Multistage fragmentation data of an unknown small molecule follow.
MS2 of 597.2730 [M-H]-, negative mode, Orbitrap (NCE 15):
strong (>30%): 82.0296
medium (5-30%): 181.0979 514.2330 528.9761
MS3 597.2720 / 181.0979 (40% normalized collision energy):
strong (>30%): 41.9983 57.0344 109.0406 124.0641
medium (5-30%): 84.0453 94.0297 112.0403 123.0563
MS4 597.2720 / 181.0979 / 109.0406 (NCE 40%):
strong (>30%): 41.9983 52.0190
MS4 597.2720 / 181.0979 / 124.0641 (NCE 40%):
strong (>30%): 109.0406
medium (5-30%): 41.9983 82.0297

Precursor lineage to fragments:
C31H38FN4O7-, minus C22H25FN2O5 gives C9H13N2O2-, minus C4H8O gives C5H5N2O-
C31H38FN4O7-, minus C22H25FN2O5 gives C9H13N2O2-, minus C3H5O gives C6H8N2O-
Formula	C31H39FN4O7
Name	Rupintrivir
Smiles	CCOC(=O)C=CC(CC1CCNC1=O)NC(=O)C(CC(=O)C(NC(=O)c1cc(C)on1)C(C)C)Cc1ccc(F)cc1
